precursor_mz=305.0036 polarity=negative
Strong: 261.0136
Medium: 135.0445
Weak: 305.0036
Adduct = [M-H]-
Formula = C15H11ClO3S
Precursor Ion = C15H10ClO3S-
Rdbe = 10
Groups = carboxylic acid; ketone; benzene ring; aryl chloride
Smiles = CC(=O)c1ccc(Sc2ccc(Cl)cc2C(=O)O)cc1
Instrument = Orbitrap ID-X
Collision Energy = NCE 15
